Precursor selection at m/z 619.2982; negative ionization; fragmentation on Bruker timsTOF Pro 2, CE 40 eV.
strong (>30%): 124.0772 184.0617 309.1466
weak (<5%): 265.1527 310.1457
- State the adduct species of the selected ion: [2M-H]-
- Empirical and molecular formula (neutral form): C15H22N2O5
- Fragment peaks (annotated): 309.1466 C15H21N2O5-; 184.0617 C8H10NO4-; 124.0772 C7H10NO-
- SMILES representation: CC(C)(C)c1cc(C(=O)NC(C(=O)O)C2CCCOC2)no1
- Compound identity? 2-[(5-tert-butyl-1,2-oxazol-3-yl)formamido]-2-(oxan-3-yl)acetic acid
